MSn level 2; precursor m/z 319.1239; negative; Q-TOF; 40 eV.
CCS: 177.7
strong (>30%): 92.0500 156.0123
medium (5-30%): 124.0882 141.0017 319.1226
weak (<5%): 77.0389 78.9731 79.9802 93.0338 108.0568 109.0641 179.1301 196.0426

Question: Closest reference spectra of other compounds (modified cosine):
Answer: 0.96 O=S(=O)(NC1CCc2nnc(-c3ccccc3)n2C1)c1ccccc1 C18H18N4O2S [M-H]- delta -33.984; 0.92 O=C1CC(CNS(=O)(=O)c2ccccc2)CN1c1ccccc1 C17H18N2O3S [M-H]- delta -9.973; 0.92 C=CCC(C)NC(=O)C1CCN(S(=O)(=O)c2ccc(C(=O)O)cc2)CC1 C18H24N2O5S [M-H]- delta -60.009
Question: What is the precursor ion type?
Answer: [M-H]-
Question: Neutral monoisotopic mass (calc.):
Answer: 320.1307
Question: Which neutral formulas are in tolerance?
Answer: C15H20N4O2S (+1.5 ppm), C12H18F6N2O (-3.6 ppm), C17H18F2N2O2 (-7.7 ppm); 49 CHNOPSFCl formulas within 10 ppm
Question: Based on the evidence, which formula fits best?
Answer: C15H20N4O2S
Question: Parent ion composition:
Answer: C15H19N4O2S-
Question: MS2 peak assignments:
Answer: 156.0123 C6H6NO2S-, 141.0017 C6H5O2S-, 124.0882 C6H10N3-
Question: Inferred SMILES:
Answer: CC(C)c1nnc2n1CC(NS(=O)(=O)c1ccccc1)CC2
